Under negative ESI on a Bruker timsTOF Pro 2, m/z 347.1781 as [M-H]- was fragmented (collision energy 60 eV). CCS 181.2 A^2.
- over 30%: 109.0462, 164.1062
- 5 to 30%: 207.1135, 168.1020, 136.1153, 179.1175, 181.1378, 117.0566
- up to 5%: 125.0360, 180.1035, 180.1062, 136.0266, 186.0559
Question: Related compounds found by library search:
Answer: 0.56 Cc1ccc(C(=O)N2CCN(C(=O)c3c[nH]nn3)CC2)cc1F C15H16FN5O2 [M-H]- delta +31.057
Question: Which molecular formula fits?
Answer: C19H25FN2O3
Question: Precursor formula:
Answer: C19H24FN2O3-
Question: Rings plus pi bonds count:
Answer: 8
Question: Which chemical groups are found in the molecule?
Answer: carboxylic acid, amide, tertiary amine, benzene ring, pyrrolidine, aryl fluoride
Question: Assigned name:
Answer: 1-({[2-(4-fluorophenyl)ethyl]carbamoyl}methyl)-octahydro-1H-indole-2-carboxylic acid
Question: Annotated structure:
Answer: O=C(CN1C(C(=O)O)CC2CCCCC21)NCCc1ccc(F)cc1
